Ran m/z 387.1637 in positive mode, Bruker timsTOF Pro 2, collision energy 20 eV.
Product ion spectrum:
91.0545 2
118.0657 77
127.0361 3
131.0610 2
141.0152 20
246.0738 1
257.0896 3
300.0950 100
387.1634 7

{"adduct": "[M+H]+", "neutral_mass": "386.1554", "precursor_ion": "C20H21F2N4O2+", "fragments": "300.0950 C16H12F2N3O+", "neutral_losses": "C4H9NO (morpholine) to 300.0950", "diagnostic_ions": "91.0545 = benzyl/tropylium", "formula": "C20H20F2N4O2", "rdbe": "12", "groups": "tertiary amine, aniline nitrogen, benzene ring, morpholine, aryl fluoride", "smiles": "Fc1ccc(-c2nc(CNc3ccccc3CN3CCOCC3)no2)c(F)c1"}
